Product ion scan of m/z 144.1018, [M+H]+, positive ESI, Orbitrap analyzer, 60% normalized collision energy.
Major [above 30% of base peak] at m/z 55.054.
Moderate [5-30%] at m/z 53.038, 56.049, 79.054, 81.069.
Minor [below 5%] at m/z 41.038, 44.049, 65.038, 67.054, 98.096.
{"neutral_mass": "143.0946", "formula": "C7H13NO2", "fragments": "81.069 C6H9+; 79.054 C6H7+; 56.049 C3H6N+; 55.054 C4H7+; 53.038 C4H5+", "smiles": "NC(CC1CCC1)C(=O)O", "name": "2-Amino-3-cyclobutylpropanoic acid"}
